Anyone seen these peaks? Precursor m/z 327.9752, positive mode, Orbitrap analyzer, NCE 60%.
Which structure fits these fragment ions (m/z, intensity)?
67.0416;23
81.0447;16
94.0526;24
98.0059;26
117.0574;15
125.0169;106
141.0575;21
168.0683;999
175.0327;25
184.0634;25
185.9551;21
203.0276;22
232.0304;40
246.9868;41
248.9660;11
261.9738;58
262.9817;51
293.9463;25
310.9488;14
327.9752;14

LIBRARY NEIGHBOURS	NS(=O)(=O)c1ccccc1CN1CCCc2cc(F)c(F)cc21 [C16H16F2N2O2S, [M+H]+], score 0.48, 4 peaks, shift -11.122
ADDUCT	[M+H]+
NEUTRAL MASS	326.9677
FORMULA	C11H10BrN3O2S
SMILES	NS(=O)(=O)c1cnccc1Nc1cccc(Br)c1
